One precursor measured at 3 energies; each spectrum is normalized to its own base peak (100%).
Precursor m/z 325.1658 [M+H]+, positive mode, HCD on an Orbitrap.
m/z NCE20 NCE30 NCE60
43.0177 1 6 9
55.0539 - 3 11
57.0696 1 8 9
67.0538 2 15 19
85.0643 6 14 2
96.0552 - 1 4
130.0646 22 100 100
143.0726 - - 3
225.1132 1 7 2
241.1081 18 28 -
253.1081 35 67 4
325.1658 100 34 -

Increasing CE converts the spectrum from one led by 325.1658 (C18H21N4O2+) to one led by 130.0646 (C9H8N+).
- Determine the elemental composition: C18H20N4O2
- Structure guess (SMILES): O=C(Cn1ccc2ccccc21)Nc1cnn(C2CCOCC2)c1
